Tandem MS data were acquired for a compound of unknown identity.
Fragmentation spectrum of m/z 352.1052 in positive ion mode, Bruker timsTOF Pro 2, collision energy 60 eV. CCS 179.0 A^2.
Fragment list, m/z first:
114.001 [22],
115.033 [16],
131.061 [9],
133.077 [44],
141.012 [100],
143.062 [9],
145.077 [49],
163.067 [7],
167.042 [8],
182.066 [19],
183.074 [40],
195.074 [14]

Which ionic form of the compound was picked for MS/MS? [M+H]+. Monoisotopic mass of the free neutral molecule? 351.0965. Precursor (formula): C15H16F2N5OS+. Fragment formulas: 195.074 C10H9F2N2+, 183.074 C9H9F2N2+, 141.012 C5H5N2OS+. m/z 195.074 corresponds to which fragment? C10H9F2N2+. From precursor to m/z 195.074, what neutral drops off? C5H7N3OS. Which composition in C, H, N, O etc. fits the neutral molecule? C15H15F2N5OS. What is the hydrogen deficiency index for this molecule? 10. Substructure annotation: urea; benzene ring; imidazole; thiazole. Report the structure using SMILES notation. Cc1csc(NC(=O)NCCc2nc3ccccc3n2C(F)F)n1.
